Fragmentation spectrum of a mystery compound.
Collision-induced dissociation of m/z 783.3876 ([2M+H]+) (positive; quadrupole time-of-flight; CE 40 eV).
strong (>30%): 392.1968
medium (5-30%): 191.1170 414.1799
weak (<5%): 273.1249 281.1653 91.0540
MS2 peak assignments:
392.1968 C23H26N3O3+, 281.1653 C18H21N2O+, 273.1249 C15H17N2O3+, 191.1170 C11H15N2O+, 91.0540 C7H7+
What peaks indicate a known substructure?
91.0540 = benzyl/tropylium
MolecularFormula:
C23H25N3O3
What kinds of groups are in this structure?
amide; lactam; benzene ring
Compound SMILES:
Cc1cc(NC(=O)C2CC(=O)N(Cc3ccccc3)C2)ccc1N1CCCC1=O
